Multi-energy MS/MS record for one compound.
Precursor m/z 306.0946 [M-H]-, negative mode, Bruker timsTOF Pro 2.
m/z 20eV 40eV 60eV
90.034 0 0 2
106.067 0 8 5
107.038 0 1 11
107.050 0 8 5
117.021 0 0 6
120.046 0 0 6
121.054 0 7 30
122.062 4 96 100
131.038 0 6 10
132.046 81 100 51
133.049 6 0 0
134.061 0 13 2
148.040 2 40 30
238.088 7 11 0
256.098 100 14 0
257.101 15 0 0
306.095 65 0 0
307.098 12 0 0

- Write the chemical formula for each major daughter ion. 256.098 C15H14NO3-, 148.040 C8H6NO2-, 134.061 C8H8NO-, 132.046 C8H6NO-, 121.054 C7H7NO-
- Anyone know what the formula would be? C16H15F2NO3
- Which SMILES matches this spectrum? FC(F)Oc1cccc(C)c1NC(=O)C1CC1c1ccco1
